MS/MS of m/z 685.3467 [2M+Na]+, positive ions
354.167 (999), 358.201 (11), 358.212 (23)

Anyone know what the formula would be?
C19H25NO4
Which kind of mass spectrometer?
Bruker timsTOF Pro 2
Collision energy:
stepped 20/40/60 eV
CCS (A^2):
267.0
